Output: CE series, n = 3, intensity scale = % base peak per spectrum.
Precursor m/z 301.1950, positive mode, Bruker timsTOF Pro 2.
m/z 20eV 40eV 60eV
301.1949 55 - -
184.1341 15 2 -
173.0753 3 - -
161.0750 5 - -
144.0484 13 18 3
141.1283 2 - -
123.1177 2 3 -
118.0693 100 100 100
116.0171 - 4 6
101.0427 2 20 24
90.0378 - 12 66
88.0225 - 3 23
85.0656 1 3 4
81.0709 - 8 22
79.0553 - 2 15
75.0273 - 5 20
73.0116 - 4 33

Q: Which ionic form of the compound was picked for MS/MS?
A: [M+H]+
Q: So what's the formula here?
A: C15H28N2O2S
Q: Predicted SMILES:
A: CC(C)C1OCCCC1CNC(=O)N1CCCSCC1
